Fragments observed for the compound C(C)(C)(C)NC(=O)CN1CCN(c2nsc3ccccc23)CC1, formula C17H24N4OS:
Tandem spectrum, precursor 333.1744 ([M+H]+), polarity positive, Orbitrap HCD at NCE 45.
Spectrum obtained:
mz: [277.1118, 232.0901, 217.0666, 215.0637, 203.0634, 189.0477, 177.0477, 151.0320, 98.0834, 97.0756, 82.0647, 70.0647]
y: [5, 100, 3, 2, 5, 4, 39, 9, 9, 2, 14, 3]
ion: ["C13H17N4OS+", "C12H14N3S+", "C11H11N3S+", "C12H11N2S+", "C11H11N2S+", "C10H9N2S+", "C9H9N2S+", "C7H7N2S+", "C5H10N2+", "C5H9N2+", "C5H8N+", "C4H8N+"]
